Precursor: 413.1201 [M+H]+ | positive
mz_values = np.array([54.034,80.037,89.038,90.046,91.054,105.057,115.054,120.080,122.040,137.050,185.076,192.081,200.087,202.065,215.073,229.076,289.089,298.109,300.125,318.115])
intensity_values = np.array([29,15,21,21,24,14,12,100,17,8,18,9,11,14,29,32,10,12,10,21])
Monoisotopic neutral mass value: 412.1118. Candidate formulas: C13H25ClN6O3S2 (+2.5 ppm), C19H17FN6O2S (+2.5 ppm), C12H25N6O4PS2 (+2.9 ppm), C11H18F6N6O2S (+2.9 ppm), C19H25O6PS (+4.6 ppm); 114 CHNOPSFCl formulas within 5 ppm. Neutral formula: C19H17FN6O2S. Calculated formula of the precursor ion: C19H18FN6O2S+. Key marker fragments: 91.054 = benzyl/tropylium. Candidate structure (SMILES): CNS(=O)(=O)c1ccc(CNc2ccc3nnc(-c4ccccc4F)n3n2)cc1. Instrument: Orbitrap ID-X. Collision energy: NCE 60%.
